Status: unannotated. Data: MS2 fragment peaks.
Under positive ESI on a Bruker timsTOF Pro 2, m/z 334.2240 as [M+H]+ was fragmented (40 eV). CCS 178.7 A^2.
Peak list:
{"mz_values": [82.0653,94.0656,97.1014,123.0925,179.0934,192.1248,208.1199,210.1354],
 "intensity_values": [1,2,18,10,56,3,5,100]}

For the [M+H]+ case the neutral comes to 334.2240 - 1.0073 = 333.2167 Da.
Elemental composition C17H27N5O2 (+0.7 ppm, RDBE 7), picked from 11 formulas within 10 ppm.
Proposed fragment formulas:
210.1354 C9H16N5O+, loss of C8H12O
208.1199 C9H14N5O+, loss of C8H14O
179.0934 C8H11N4O+, loss of C9H17NO
97.1014 C7H13+, loss of C10H15N5O2
Parts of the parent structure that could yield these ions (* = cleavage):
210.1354 *N1CCC(c2n[nH]c(C(=O)NC)n2)CC1
208.1199 *N1CCC(c2n[nH]c(C(=O)NC)n2)CC1
97.1014 *C1CCC(C)(C)C1
This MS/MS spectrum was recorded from CNC(=O)c1nc(C2CCN(C(=O)C3CCC(C)(C)C3)CC2)n[nH]1, which has the formula C17H27N5O2.
